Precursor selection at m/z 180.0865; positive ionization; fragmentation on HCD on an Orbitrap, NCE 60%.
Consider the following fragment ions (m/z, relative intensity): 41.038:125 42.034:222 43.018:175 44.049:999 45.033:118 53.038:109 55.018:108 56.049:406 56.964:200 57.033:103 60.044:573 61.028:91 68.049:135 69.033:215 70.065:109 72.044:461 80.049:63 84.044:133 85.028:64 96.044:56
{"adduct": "[M+H]+", "neutral_mass": "179.0794", "candidate_formulas": "C6H13NO5 (-0.8 ppm)", "formula": "C6H13NO5", "fragments": "72.044 C3H6NO+, 60.044 C2H6NO+, 44.049 C2H6N+", "class": "Carbohydrates and carbohydrate conjugates", "np_class": "Carbohydrates > Aminosugars and aminoglycosides > Aminosugars", "smiles": "C(O)(C(O)CO)C(O)C(N)C=O", "name": "(2R,3R,4S,5R)-2-amino-3,4,5,6-tetrahydroxyhexanal", "reported_from": "Escherichia coli"}
